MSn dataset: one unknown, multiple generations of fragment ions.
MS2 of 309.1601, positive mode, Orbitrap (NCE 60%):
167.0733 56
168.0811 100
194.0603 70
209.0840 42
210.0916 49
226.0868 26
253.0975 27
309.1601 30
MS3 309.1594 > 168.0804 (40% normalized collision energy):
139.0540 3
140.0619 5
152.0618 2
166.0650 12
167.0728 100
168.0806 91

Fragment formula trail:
C19H21N2O2+ -(C7H11NO2)-> C12H10N+
Question: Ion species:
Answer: [M+H]+
Question: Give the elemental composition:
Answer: C19H20N2O2
Question: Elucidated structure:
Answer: CCCCNC(=O)c1cc(-c2ccc(C)o2)nc2ccccc12
Question: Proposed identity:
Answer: N-butyl-2-(5-methylfuran-2-yl)quinoline-4-carboxamide
